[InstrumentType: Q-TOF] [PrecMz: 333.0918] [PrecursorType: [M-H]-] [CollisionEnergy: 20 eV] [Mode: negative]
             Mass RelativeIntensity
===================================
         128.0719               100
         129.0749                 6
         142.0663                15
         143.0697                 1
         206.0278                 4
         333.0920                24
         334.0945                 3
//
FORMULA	C16H18N2O4S
GROUPS	carboxylic acid, sulfonamide, benzene ring, pyridine, pyrrolidine
SMILES	CC1(C(=O)O)CCCN1S(=O)(=O)Cc1cccc2cccnc12
NAME	2-methyl-1-[(quinolin-8-yl)methanesulfonyl]pyrrolidine-2-carboxylic acid
